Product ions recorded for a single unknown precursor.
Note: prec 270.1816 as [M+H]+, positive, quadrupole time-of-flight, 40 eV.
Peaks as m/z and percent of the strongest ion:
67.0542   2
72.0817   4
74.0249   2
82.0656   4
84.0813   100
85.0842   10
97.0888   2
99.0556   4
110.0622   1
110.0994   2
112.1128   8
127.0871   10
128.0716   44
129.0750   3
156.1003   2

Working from [M+H]+: M = 270.1816 - 1.0073 = 269.1743 Da.
8 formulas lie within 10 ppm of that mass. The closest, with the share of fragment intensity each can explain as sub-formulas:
C13H23N3O3 +1.4 ppm, 91%
C11H25F2N3S +2.2 ppm, 59%
C11H20FN7 -7.8 ppm, 69%
C13H23F4N -8.7 ppm, 59%
C11H20FN7 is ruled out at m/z 128.0716, a fragment that C13H23N3O3 explains as C6H10NO2+.
C13H23N3O3 (+1.4 ppm, RDBE 4) gives the best fit to the product ions.
Subformula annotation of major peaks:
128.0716 C6H10NO2+, loss of C7H14N2O
127.0871 C6H11N2O+, loss of C7H13NO2
112.1128 C7H14N+, loss of C6H10N2O3
99.0556 C4H7N2O+, loss of C9H17NO2
84.0813 C5H10N+, loss of C8H14N2O3; tetrahydropyridinium (piperidine type)
82.0656 C5H8N+, loss of C8H16N2O3
72.0817 C4H10N+, loss of C9H14N2O3
Fragment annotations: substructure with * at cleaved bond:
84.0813 *C1CCN(*)CC1
82.0656 *C1CCN(*)CC1
72.0817 *NCC1CC1
The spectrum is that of ethyl 4-{[(cyclopropylmethyl)carbamoyl]amino}piperidine-1-carboxylate, C13H23N3O3, SMILES CCOC(=O)N1CCC(NC(=O)NCC2CC2)CC1.
